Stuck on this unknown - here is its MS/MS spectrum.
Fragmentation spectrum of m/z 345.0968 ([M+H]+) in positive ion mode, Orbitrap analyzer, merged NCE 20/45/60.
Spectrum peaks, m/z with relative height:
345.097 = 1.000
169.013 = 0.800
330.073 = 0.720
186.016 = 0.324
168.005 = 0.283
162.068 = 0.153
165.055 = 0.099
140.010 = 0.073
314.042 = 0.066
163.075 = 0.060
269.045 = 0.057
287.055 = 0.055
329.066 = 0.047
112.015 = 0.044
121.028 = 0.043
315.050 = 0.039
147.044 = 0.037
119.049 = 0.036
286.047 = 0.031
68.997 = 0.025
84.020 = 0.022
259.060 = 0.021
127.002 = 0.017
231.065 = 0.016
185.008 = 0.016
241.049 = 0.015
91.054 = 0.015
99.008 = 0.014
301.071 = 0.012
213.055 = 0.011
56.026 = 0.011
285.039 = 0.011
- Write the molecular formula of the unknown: C18H16O7
- Top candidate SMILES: COc1ccc(-c2cc(=O)c3c(O)c(OC)c(O)cc3o2)cc1OC
- Title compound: Eupatilin
- Taxonomic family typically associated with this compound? Asteraceae
